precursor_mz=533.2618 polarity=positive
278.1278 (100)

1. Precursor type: [2M+Na]+
2. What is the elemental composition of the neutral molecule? C15H17N3O
3. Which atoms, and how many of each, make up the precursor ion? C30H34N6NaO2+
4. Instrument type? Bruker timsTOF Pro 2
5. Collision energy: 20 eV
6. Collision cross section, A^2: 239.4
